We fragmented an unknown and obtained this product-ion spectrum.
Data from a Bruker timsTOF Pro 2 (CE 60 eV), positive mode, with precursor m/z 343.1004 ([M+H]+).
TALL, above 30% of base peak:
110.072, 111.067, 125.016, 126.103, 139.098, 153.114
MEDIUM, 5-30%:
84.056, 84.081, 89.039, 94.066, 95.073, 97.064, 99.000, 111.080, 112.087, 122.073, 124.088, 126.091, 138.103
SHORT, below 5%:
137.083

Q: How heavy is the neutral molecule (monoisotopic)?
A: 342.0917
Q: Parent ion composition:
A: C14H20ClN4O2S+
Q: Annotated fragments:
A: 153.114 C7H13N4+; 139.098 C6H11N4+; 126.103 C6H12N3+; 111.067 C4H7N4+; 110.072 C5H8N3+
Q: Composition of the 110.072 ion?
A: C5H8N3+
Q: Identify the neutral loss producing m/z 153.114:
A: C7H7ClO2S
Q: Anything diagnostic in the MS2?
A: 125.016 = chlorobenzyl
Q: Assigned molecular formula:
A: C14H19ClN4O2S
Q: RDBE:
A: 7
Q: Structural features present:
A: sulfonamide; benzene ring; aryl chloride
Q: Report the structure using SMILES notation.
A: Cc1ccc(Cl)c(S(=O)(=O)NCc2nnc(C(C)C)n2C)c1
